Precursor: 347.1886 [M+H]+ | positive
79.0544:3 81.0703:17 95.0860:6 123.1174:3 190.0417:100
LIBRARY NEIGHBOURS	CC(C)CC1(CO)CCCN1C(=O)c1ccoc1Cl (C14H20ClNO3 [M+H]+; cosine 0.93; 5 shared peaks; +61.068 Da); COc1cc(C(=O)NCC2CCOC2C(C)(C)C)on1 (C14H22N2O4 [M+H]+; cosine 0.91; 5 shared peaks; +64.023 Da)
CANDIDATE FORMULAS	C18H23FN4O2 (+2.4 ppm), C17H28ClFN2O2 (-2.9 ppm), C15H29F3O3S (+6.9 ppm), C13H26N6O3S (+7.6 ppm), C12H28ClFN4O4 (+8.7 ppm); 44 CHNOPSFCl formulas within 10 ppm
FORMULA	C18H23FN4O2
FRAGMENTS	190.0417 C9H5FN3O+; 95.0860 C7H11+; 81.0703 C6H9+
RDBE	9
SMILES	O=C(NC(CCO)C1CCCCC1)c1cnn(-c2ccc(F)cc2)n1
INSTRUMENT	Bruker timsTOF Pro 2
COLLISION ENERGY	40 eV
CCS	186.6
